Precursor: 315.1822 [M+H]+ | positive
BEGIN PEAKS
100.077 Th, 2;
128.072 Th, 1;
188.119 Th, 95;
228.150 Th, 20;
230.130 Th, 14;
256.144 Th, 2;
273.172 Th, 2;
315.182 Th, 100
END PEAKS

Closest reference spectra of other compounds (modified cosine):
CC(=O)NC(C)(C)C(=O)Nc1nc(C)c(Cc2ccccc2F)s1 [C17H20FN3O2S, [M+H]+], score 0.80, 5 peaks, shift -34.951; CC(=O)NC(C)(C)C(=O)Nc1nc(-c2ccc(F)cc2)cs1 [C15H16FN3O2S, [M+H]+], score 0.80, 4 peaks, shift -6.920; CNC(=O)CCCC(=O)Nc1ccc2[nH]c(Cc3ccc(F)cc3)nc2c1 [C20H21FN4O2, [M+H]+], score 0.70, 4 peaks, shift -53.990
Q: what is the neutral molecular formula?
C17H22N4O2
Peak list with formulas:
228.150 C14H18N3+, 188.119 C11H14N3+
Hydrogen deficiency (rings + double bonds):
9
Inferred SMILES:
n1(C)nc(-c2ccccc2C)cc1NC(=O)C(C)(C)NC(C)=O
Which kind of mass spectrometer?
Bruker timsTOF Pro 2
Collision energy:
20 eV
CCS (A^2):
181.5
